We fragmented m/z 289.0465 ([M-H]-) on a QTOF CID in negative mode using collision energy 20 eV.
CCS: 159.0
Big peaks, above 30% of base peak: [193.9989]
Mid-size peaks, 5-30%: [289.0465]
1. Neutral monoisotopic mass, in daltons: 290.0546
2. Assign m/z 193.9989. C7H4ClF3N-
3. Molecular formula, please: C11H10ClF3N4
4. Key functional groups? aniline nitrogen, benzene ring, trifluoromethyl, aryl chloride
5. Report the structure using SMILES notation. Cn1cc(CNc2ccc(Cl)c(C(F)(F)F)c2)nn1
